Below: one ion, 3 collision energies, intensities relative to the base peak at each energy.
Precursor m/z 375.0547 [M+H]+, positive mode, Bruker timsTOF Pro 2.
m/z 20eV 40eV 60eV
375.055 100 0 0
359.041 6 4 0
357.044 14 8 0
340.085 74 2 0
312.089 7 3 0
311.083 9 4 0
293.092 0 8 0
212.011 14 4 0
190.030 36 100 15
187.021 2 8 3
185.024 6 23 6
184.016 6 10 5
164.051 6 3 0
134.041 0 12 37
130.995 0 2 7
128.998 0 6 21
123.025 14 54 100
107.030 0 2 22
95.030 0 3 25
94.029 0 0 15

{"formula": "C18H12ClFN2O4", "smiles": "c1cccc(-c2cc(C(=O)Nc3cc4c(cc3Cl)OCCO4)no2)c1F"}
